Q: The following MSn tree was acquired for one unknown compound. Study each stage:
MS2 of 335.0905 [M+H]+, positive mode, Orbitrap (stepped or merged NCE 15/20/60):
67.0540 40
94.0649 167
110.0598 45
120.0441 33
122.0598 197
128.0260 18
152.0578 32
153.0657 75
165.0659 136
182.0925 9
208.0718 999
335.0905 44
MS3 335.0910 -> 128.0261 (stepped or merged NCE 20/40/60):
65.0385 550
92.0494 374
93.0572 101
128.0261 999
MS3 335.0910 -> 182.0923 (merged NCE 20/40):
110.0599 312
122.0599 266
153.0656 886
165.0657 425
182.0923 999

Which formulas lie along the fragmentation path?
C15H16ClN4O3+ -(C9H9N3O3)-> C6H7ClN+
C15H16ClN4O3+ -(C7H4ClNO)-> C8H12N3O2+
1. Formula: C15H15ClN4O3
2. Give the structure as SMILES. O=C(Nc1ccccc1Cl)N1CCC(c2cc(=O)[nH]c(=O)[nH]2)C1
